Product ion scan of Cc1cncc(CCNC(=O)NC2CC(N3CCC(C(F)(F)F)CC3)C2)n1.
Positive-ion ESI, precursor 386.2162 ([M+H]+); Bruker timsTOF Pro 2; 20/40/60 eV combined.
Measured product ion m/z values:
Mass: 93.045, 109.077, 121.077, 138.103, 152.069, 154.085, 164.083, 206.116, 223.142, 233.141, 249.122, 386.217
intensity: 31, 108, 505, 156, 84, 24, 423, 447, 40, 42, 999, 762
annotation: -, -, -, -, C6H9F3N+, C6H11F3N+, C8H10N3O+, C10H15F3N+, C10H18F3N2+, C12H17N4O+, C11H16F3N2O+, C18H27F3N5O+
CCS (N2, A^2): 189.6
